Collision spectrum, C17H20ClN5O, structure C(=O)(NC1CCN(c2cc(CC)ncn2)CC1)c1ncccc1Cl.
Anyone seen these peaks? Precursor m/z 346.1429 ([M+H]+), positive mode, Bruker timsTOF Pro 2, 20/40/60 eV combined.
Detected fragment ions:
111.995 3 C5H3ClN+
114.011 5 C5H5ClN+
136.087 50 C7H10N3+
162.103 7 C9H12N3+
190.134 31 C11H16N3+
218.117 4
233.140 70 C12H17N4O+
346.144 100 C17H21ClN5O+
